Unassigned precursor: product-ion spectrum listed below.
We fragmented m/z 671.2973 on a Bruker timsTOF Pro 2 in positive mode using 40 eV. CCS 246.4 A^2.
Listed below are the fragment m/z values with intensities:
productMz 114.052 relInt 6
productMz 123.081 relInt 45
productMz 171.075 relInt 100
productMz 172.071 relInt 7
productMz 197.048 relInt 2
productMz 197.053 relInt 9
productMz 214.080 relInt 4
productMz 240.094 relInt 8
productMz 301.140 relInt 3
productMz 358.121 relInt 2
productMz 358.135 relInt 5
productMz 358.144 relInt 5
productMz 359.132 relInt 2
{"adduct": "[2M+H]+", "fragments": "214.080 C6H11F3N3O2+; 197.053 C6H8F3N2O2+; 171.075 C5H10F3N2O+; 114.052 C3H7F3N+", "formula": "C14H20F3N3O3", "groups": "amide; urea; furan; trifluoromethyl", "smiles": "Cc1cc(C(C)NC(=O)NCC(=O)N(C)CC(F)(F)F)c(C)o1"}
